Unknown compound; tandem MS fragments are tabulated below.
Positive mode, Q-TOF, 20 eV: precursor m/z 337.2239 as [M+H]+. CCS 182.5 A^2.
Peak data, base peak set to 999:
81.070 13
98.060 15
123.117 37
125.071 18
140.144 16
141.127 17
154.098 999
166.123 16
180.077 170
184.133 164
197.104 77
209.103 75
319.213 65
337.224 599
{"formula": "C17H28N4O3", "smiles": "Cc1noc(C2CCN(C(=O)NCC3CCOC(C(C)C)C3)C2)n1", "name": "3-(3-methyl-1,2,4-oxadiazol-5-yl)-N-{[2-(propan-2-yl)oxan-4-yl]methyl}pyrrolidine-1-carboxamide"}
